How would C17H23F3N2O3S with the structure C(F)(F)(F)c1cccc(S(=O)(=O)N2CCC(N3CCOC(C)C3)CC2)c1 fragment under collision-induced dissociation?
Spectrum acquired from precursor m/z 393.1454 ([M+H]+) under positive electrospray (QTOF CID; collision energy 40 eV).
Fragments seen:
82.066 [6] = C5H8N+
83.074 [5] = C5H9N+
102.092 [11] = C5H12NO+
145.027 [54] = C7H4F3+
173.033 [31]
208.989 [99] = C7H4F3O2S+
238.015 [64] = C8H7F3NO2S+
292.062 [100] = C12H13F3NO2S+
393.147 [21] = C17H24F3N2O3S+
Ion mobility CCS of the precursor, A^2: 184.8
